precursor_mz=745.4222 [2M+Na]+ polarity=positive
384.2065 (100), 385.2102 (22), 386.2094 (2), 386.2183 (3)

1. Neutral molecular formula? C20H28FN3O2
2. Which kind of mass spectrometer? Bruker timsTOF Pro 2
3. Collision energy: 20 eV
4. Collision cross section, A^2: 272.2
